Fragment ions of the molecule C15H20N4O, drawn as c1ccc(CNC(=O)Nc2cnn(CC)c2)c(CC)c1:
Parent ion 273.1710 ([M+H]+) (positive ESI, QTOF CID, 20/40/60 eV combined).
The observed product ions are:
strong (>30%): 138.067 273.172 110.035
medium (5-30%): 119.086 91.055 117.071
weak (<5%): 82.040 112.087 115.055 103.055 77.039
Collision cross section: 172.6
